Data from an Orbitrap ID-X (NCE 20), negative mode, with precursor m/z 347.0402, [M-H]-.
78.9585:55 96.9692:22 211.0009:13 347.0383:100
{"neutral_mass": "348.0471", "candidate_formulas": "C10H13N4O8P (+1.1 ppm), C14H15Cl2F5 (+1.1 ppm), C14H18Cl2N2O2S (+2.5 ppm); 68 CHNOPSFCl formulas within 5 ppm", "formula": "C10H13N4O8P", "rdbe": "7", "class": "Nucleosides, nucleotides, and analogues > Purine nucleotides > Purine ribonucleotides", "np_class": "Carbohydrates > Nucleosides > Purine nucleos(t)ides", "groups": "alcohol; phosphate; imidazole; pyrimidine", "smiles": "O=c1nc[nH]c2c1ncn2C1OC(COP(=O)(O)O)C(O)C1O", "name": "IMP", "reported_from": "Homo sapiens, Caenorhabditis elegans and 1 more"}
